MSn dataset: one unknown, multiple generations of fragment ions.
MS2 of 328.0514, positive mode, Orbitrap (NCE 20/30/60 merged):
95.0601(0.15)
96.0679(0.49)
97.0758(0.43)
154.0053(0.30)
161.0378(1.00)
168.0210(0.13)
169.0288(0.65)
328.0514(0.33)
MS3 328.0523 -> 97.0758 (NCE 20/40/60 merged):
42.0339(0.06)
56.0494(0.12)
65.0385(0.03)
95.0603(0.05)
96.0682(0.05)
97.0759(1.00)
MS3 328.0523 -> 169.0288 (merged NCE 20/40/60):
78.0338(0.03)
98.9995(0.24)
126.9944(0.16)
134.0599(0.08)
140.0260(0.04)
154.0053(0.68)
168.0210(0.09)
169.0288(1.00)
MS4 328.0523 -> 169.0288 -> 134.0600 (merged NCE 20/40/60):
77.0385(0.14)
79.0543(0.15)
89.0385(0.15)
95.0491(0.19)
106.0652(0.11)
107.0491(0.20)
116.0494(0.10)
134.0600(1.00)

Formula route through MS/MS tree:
C13H15ClN3O3S+ -(C8H6ClNO3S)-> C5H9N2+
Which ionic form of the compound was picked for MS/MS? [M+H]+. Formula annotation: C13H14ClN3O3S. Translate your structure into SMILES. Cc1n[nH]c(C)c1S(=O)(=O)N1CCOc2ccc(Cl)cc21.
